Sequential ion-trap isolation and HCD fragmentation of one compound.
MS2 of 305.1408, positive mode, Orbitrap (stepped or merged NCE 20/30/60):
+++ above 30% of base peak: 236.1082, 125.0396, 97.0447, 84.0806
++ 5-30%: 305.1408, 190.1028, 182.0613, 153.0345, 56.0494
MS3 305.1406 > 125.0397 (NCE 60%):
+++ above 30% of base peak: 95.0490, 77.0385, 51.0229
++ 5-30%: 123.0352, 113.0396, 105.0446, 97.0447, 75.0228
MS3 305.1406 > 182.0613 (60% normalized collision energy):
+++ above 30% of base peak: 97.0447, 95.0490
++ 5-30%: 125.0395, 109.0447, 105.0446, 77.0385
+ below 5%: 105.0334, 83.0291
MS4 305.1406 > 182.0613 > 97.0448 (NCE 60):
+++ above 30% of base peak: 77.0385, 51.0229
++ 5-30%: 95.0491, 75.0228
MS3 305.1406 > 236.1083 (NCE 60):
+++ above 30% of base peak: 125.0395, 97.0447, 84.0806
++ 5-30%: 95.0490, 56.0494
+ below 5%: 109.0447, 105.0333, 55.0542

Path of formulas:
C15H18FN4O2+ -(C8H12N4O)-> C7H6FO+
C15H18FN4O2+ -(C6H9N3)-> C9H9FNO2+ -(C3H3NO2)-> C6H6F+
C15H18FN4O2+ -(C2H3N3)-> C13H15FNO2+
Adduct: [M+H]+
Formula: C15H17FN4O2
Smiles: O=C(O)C(c1ccccc1F)N1CCCC(n2cncn2)C1
